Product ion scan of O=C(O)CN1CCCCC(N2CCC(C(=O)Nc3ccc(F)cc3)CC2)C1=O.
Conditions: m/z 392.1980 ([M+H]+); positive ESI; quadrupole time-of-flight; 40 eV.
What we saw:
productMz: [98.097, 281.150, 142.087, 100.112, 180.138, 126.092, 144.102, 320.213, 96.082, 392.199, 253.155, 112.076, 199.108, 206.098, 204.107, 204.082]
height: [100, 82, 67, 41, 24, 16, 16, 9, 9, 9, 8, 7, 6, 6, 5, 5]
ann: ["C6H12N+", "C14H21N2O4+", "C7H12NO2+", "C6H14N+", "C11H18NO+", "C7H12NO+", "C7H14NO2+", "C18H27FN3O+", "C6H10N+", "C20H27FN3O4+", "C13H21N2O3+", "C6H10NO+", "C9H15N2O3+", "C12H13FNO+", "C12H13FN2+", "C12H11FNO+"]
Collision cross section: 197.6
